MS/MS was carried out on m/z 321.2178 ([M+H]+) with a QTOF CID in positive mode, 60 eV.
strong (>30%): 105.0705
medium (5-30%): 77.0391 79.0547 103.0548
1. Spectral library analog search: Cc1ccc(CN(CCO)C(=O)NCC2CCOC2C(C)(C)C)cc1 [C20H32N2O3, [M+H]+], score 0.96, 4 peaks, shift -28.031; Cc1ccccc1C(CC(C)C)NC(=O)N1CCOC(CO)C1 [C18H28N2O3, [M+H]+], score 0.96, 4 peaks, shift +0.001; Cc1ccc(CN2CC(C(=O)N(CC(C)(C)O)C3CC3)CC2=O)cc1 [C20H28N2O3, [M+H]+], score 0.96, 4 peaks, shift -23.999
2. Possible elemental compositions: C18H28N2O3 (+1.7 ppm), C17H33ClO3 (-4.1 ppm), C18H31ClF2 (+7.1 ppm), C16H27F3N2O (+9.3 ppm); 15 CHNOPSFCl formulas within 10 ppm
3. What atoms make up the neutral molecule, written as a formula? C18H28N2O3
4. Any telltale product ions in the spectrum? 77.0391 = phenyl
5. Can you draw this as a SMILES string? c1cc(CN(CCO)C(=O)NC2CC(C)OC(C)C2)ccc1C
